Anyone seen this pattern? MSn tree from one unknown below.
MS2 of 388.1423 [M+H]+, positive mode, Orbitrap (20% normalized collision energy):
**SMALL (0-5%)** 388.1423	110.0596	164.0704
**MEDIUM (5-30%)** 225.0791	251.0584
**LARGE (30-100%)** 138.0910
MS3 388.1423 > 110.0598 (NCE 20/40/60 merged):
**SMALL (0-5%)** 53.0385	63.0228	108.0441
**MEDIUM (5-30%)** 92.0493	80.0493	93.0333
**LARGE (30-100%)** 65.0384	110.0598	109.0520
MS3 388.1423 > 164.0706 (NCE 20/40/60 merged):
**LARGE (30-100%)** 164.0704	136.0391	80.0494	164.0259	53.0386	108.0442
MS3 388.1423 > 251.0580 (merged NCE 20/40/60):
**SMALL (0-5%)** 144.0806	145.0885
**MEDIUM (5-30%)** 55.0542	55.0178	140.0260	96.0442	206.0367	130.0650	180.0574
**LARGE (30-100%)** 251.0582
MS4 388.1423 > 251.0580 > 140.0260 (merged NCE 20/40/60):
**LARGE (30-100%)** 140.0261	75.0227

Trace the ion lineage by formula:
C20H23ClN3O3+ -(C14H15ClN2O2)-> C6H8NO+
C20H23ClN3O3+ -(C11H13ClN2O)-> C9H10NO2+
C20H23ClN3O3+ -(C8H11NO)-> C12H12ClN2O2+ -(C5H5NO2)-> C7H7ClN+
{"formula": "C20H22ClN3O3", "smiles": "C1(=O)CC(CNC(=O)Nc2ccccc2OCC)CN1c1ccc(Cl)cc1"}
